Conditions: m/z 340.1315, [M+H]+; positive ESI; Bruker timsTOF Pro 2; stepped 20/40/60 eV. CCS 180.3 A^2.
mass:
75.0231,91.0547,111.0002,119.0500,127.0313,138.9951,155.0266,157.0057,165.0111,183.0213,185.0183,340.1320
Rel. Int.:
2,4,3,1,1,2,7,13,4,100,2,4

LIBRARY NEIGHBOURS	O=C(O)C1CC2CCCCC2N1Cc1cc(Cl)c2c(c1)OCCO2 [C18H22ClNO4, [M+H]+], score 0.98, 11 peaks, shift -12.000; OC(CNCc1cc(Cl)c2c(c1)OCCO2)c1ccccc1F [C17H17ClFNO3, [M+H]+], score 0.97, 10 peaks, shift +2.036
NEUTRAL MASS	339.1237
FORMULA	C17H22ClNO4
DIAGNOSTIC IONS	91.0547 = benzyl/tropylium
SMILES	CC1CC(C(=O)O)CC(C)N1Cc1cc(Cl)c2c(c1)OCCO2
